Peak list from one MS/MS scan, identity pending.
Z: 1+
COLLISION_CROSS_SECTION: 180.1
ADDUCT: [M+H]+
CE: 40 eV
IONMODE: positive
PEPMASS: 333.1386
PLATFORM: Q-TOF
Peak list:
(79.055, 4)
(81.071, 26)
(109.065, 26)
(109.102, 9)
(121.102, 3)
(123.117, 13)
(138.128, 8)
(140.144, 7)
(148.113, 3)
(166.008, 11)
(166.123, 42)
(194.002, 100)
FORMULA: C16H20N4O2S
SMILES: n1nc(-c2ccco2)sc1NC(=O)N1CC(C)C2CCCCC21
